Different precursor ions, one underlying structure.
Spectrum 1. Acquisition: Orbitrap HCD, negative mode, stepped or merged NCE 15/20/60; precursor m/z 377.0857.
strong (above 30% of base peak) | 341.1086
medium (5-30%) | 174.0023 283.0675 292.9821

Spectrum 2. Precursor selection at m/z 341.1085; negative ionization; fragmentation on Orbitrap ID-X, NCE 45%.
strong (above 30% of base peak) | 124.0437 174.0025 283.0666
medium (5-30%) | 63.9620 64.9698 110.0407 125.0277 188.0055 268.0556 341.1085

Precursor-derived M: 342.1163 from 377.0857 as [M+Cl]-, 342.1158 from 341.1085 as [M-H]-.
{"formula": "C14H19FN4O3S", "fragments": "from the [M+Cl]- precursor, 341.1086 C14H18FN4O3S-", "smiles": "S(=O)(=O)(NC(C)CO)c1cc(F)ccc1NCc1ccn(C)n1"}
